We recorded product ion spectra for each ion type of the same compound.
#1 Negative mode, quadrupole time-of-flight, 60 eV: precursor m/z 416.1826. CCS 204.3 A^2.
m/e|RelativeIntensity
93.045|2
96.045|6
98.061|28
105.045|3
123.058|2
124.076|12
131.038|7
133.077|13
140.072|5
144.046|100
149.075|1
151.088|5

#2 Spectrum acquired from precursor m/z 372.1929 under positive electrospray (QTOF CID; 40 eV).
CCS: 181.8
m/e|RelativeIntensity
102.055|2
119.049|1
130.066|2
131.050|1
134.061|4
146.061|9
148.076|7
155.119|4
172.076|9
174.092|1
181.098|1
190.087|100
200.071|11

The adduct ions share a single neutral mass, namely 371.1844 from 416.1826 as [M+HCOO]-; 371.1856 from 372.1929 as [M+H]+.
Question: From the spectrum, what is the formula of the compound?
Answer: C20H25N3O4
Question: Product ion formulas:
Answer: from the [M+H]+ precursor, 200.071 C12H10NO2+, 190.087 C11H12NO2+, 172.076 C11H10NO+, 148.076 C9H10NO+, 146.061 C9H8NO+
Question: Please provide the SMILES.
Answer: O=C(N1CC(NC(=O)C2CCC2)C1)C(C)(O)CN1Cc2ccccc2C1=O
Question: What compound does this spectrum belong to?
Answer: N-{1-[2-hydroxy-2-methyl-3-(1-oxo-2,3-dihydro-1H-isoindol-2-yl)propanoyl]azetidin-3-yl}cyclobutanecarboxamide
